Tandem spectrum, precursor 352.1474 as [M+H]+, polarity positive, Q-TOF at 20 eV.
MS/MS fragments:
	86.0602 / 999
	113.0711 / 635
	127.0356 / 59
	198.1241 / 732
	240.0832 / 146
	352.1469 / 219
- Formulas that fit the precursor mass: C18H23FNO3P (+0.5 ppm), C14H20F3N3O4 (-1.3 ppm), C17H19F2N3O3 (+1.9 ppm), C10H22FN9S2 (-6.4 ppm), C13H25ClF3NO4 (-6.5 ppm); 65 CHNOPSFCl formulas within 10 ppm
- What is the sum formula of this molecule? C17H19F2N3O3
- Structure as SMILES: CC(C)c1nnc(C2COCCN2C(=O)Cc2ccc(F)cc2F)o1
